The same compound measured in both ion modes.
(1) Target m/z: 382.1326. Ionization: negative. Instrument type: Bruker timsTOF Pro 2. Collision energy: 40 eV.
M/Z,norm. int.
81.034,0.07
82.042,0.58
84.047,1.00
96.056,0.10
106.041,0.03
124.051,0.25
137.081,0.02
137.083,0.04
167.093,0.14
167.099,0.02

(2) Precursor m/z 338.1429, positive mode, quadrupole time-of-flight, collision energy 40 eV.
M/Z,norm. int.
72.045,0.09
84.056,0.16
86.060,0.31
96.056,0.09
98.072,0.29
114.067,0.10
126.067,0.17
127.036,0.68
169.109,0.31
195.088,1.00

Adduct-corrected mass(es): 337.1344 from 382.1326 as [M+HCOO]-, 337.1356 from 338.1429 as [M+H]+.
Question: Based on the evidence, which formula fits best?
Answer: C15H17F2N5O2
Question: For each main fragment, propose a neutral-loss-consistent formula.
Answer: from the [M+H]+ precursor, 195.088 C8H11N4O2+; 169.109 C7H13N4O+; 127.036 C7H5F2+; 98.072 C4H8N3+; 86.060 C4H8NO+
Question: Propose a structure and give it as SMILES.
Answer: Cn1cnnc1C1CN(C(=O)NCc2ccc(F)c(F)c2)CCO1
